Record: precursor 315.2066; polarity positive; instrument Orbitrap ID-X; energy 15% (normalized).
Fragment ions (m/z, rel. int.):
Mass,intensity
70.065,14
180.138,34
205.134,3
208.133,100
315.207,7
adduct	[M+H]+
formula	C19H26N2O2
smiles	O=C(NCc1ccccc1)C1CCCN1C(=O)C1CCCCC1
